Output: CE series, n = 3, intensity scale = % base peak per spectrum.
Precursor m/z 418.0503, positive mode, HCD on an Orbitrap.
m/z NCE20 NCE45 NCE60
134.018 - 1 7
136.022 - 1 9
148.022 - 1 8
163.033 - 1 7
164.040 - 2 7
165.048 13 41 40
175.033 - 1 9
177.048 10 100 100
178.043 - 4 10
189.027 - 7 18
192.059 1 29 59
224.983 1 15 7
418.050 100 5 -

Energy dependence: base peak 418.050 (C16H15F3N3O3S2+) at low CE -> 177.048 (C9H9N2S+) at high CE.
- What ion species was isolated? [M+H]+
- Exercise: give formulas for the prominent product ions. 224.983 C7H4F3O3S+; 192.059 C9H10N3S+; 177.048 C9H9N2S+; 165.048 C8H9N2S+
- Top-ranked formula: C16H14F3N3O3S2
- Any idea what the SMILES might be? Cn1nc(-c2cccs2)cc1CNS(=O)(=O)c1ccc(OC(F)(F)F)cc1
